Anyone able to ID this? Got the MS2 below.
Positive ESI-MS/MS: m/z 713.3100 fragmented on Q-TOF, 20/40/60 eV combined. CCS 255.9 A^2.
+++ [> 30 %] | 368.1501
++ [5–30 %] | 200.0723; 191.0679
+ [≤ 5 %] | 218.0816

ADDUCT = [2M+Na]+
FORMULA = C16H27NO5S
GROUPS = carboxylic acid, amide, sulfone, piperidine
SMILES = CCS(=O)(=O)C1CCN(C(=O)CC2(CC(=O)O)CCCC2)CC1
